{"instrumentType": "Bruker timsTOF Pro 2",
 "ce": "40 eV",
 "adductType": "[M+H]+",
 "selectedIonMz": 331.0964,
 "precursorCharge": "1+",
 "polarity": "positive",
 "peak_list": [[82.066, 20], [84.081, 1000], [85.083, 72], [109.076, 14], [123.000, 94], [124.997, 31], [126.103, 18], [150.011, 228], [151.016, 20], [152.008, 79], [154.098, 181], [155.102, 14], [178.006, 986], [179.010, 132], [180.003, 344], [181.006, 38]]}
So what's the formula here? C16H15ClN4O2. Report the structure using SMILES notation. O=C(c1cc2cc(Cl)ccc2[nH]1)N1CCCCC1c1ncon1.
